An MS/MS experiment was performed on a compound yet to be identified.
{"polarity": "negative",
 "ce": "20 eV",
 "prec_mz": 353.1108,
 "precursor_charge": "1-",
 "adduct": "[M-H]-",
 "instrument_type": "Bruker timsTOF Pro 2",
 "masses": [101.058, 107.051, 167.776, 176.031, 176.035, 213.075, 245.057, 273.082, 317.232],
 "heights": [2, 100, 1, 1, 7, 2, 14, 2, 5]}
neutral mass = 354.1191
precursor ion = C17H16F3N2O3-
fragments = 176.035 C9H6NO3-, 107.051 C7H7O-
formula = C17H17F3N2O3
rdbe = 9
groups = amide, benzene ring, pyridine, trifluoromethyl
smiles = c1c(C(F)(F)F)ccc(=O)n1CC(=O)NCCOc1cccc(C)c1
name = N-[2-(3-methylphenoxy)ethyl]-2-[2-oxo-5-(trifluoromethyl)-1,2-dihydropyridin-1-yl]acetamide
